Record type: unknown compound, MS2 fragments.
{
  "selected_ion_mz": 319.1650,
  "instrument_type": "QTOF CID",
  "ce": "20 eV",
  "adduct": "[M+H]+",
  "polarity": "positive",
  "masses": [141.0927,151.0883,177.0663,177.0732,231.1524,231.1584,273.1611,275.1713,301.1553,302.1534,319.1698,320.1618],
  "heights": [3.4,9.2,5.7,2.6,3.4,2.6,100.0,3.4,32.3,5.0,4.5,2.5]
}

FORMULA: C17H22N2O4
SMILES: CC(=O)Nc1ccc(NC(=O)CC2(C(=O)O)CCCCC2)cc1
